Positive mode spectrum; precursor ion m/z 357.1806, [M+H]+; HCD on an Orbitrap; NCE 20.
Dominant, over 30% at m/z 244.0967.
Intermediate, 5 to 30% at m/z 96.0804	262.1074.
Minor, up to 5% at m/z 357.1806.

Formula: C20H24N2O4
Fragments: 244.0967 C14H14NO3+; 96.0804 C6H10N+
Smiles: O=C1CCCCCN1C(=O)c1cccc(C(=O)N2CCCCCC2=O)c1
